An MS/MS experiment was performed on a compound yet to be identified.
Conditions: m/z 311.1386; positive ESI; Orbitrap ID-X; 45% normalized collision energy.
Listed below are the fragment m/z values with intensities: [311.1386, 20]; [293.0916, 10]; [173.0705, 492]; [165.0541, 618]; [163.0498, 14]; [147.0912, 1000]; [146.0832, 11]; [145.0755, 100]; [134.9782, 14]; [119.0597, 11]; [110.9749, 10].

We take [M+H]+, so the intact neutral weighs 311.1386 - 1.0073 = 310.1313 Da.
Formula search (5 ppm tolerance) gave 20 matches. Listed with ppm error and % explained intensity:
C8H16F2N8O3 -0.1 ppm, 97%
C16H20F2N2S -0.7 ppm, 77%
C18H18N2O3 -1.4 ppm, 98%
C13H19ClN6O +1.4 ppm, 71%
Scoring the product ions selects C18H18N2O3 (mass error -1.4 ppm, RDBE 11).
Explaining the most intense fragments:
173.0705 C10H9N2O+, loss of C8H10O2
165.0541 C9H9O3+, loss of C9H10N2
147.0912 C9H11N2+, loss of C9H8O3
145.0755 C9H9N2+, loss of C9H10O3
Here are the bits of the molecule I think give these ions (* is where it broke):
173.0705 *C(=O)Cc1nc2ccccc2n1C
165.0541 *C(=O)c1cc(CC)c(O)cc1O
147.0912 *Cc1nc2ccccc2n1C
145.0755 *Cc1nc2ccccc2n1C
Pretty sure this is CCc1cc(C(=O)Cc2nc3ccccc3n2C)c(O)cc1O - formula checks out as C18H18N2O3.
